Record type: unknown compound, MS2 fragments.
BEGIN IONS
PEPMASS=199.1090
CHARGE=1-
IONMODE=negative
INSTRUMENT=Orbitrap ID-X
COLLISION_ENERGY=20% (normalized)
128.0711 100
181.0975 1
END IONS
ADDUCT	[M-H]-
FORMULA	C9H16N2O3
GROUPS	carboxylic acid; urea
SMILES	CCNC(=O)NC1(C(=O)O)CCCC1
